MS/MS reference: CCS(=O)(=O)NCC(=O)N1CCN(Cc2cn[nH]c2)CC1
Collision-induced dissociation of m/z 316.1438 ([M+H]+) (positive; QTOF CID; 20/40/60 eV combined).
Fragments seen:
weak: 85.076; 113.072; 122.027; 144.114; 193.065. medium: 87.092. strong: 81.045; 236.107.
Collision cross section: 167.4
